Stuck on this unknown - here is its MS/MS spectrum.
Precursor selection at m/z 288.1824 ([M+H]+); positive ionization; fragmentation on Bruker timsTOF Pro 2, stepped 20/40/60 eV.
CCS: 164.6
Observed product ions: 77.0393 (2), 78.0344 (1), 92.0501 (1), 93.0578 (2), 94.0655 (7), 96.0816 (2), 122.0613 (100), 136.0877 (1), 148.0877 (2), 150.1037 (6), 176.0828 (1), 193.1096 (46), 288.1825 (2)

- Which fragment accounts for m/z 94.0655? C6H8N+
- Which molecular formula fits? C15H21N5O
- From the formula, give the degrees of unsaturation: 8
- Can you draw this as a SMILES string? Cc1nc(C2CCCCN2C(=O)c2c(C)ccn2C)n[nH]1
